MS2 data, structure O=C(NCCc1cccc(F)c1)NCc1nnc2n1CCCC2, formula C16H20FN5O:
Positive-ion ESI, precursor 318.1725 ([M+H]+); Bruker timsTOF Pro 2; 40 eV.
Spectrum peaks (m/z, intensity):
mid (5–30 %): [124.088	153.114]
high (> 30 %): [136.088	179.094]
